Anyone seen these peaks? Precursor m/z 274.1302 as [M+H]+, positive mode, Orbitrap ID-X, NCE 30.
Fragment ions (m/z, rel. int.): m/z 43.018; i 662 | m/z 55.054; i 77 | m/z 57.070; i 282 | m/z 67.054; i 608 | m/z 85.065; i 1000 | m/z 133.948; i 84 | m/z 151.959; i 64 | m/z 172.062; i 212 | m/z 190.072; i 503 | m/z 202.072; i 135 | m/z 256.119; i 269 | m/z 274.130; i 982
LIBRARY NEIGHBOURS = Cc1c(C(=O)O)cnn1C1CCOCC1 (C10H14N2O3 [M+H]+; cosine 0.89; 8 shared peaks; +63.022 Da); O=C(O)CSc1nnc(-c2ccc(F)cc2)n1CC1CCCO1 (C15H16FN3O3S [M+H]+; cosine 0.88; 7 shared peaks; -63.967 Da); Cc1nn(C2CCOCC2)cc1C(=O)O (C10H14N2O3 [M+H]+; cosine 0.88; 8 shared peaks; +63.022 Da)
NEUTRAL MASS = 273.1226
FORMULA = C13H15N5O2
RDBE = 9
SMILES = N(C(=O)c1cnccn1)c1cnn(CC2CCCO2)c1
